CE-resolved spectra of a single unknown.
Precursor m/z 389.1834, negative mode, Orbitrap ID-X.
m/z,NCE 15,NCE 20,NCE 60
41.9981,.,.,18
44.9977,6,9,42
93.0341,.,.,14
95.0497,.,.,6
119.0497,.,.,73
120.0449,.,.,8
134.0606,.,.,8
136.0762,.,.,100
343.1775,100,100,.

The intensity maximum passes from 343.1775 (C18H23N4O3-) at low energy to 136.0762 (C8H10NO-) at high energy.
Question: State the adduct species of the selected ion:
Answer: [M+HCOO]-
Question: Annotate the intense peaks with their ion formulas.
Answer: 343.1775 C18H23N4O3-; 136.0762 C8H10NO-; 119.0497 C8H7O-; 93.0341 C6H5O-; 41.9981 CNO-
Question: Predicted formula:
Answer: C18H24N4O3
Question: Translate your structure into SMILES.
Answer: Cc1c(C2OCCC2NC(=O)NC(C)c2cccc(O)c2)cnn1C
